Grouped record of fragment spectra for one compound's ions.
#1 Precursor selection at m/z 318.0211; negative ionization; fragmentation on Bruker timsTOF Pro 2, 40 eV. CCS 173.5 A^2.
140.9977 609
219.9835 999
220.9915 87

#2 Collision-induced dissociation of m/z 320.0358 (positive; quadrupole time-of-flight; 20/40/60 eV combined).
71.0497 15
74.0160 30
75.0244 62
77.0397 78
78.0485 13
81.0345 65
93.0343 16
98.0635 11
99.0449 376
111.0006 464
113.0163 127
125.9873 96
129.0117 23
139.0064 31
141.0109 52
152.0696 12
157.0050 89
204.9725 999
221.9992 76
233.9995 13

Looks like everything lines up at 319.0284 from 318.0211 as [M-H]-, 319.0285 from 320.0358 as [M+H]+ neutral.
Formula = C12H14ClNO5S
Fragments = from the [M+H]+ precursor, 204.9725 C7H6ClO3S+; 113.0163 C6H6Cl+; 111.0006 C6H4Cl+; 99.0449 C5H7O2+; 77.0397 C6H5+
Name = 3-(5-chloro-2-methoxybenzenesulfonamido)cyclobutane-1-carboxylic acid
Smiles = COc1ccc(Cl)cc1S(=O)(=O)NC1CC(C(=O)O)C1
